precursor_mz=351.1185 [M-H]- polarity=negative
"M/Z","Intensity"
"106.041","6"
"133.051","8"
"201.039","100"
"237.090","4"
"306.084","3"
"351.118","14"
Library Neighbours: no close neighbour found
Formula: C15H15F3N6O
Smiles: Cc1cc(N(CCO)Cc2cccnc2)n2nc(C(F)(F)F)nc2n1
Instrument: Bruker timsTOF Pro 2
Collision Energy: 20/40/60 eV combined
Ccs: 186.6
